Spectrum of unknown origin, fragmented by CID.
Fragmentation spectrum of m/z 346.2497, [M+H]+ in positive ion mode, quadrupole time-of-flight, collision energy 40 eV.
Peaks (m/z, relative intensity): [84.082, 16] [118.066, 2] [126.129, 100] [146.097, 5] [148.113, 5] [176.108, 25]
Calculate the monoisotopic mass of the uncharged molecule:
345.2416
Class-specific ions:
84.082 = tetrahydropyridinium (piperidine type)
Formula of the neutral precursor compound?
C20H31N3O2
rdbe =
7
Structural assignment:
CC(C)N1CCCCC1C(=O)NCc1ccccc1N1CCOCC1
